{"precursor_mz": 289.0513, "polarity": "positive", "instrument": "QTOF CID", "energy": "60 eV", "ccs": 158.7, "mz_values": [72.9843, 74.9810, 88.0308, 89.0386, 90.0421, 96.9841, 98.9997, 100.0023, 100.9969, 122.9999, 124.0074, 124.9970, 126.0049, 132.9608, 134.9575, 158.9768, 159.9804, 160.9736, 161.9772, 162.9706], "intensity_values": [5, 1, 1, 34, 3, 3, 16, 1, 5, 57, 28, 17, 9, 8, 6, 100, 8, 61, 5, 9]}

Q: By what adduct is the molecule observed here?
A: [M+H]+
Q: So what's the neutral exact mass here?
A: 288.0432
Q: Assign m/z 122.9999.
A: C7H4Cl+
Q: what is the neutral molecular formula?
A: C12H14Cl2N2O2
Q: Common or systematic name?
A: 4-[(2,6-dichlorophenyl)methyl]morpholine-2-carboxamide
Q: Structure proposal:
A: C(c1c(Cl)cccc1Cl)N1CCOC(C(N)=O)C1
